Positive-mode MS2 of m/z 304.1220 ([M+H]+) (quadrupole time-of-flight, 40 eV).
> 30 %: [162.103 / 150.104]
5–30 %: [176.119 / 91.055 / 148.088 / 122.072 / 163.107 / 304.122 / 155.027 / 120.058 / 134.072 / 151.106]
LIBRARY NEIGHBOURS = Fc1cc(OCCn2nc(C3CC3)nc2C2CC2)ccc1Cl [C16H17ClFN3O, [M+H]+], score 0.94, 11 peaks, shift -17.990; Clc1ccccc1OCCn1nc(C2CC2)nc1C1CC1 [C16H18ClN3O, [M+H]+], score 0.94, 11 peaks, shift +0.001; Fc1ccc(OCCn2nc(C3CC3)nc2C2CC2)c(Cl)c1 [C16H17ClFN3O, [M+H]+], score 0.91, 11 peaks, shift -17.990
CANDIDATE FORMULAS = C16H18ClN3O (+2.9 ppm), C19H14FN3 (-8.1 ppm), C9H14F5N5O (+9.5 ppm); 35 CHNOPSFCl formulas within 10 ppm
FORMULA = C16H18ClN3O
FRAGMENTS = 176.119 C10H14N3+, 162.103 C9H12N3+, 155.027 C8H8ClO+, 134.072 C7H8N3+, 91.055 C7H7+
SMILES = Clc1cccc(OCCn2nc(C3CC3)nc2C2CC2)c1
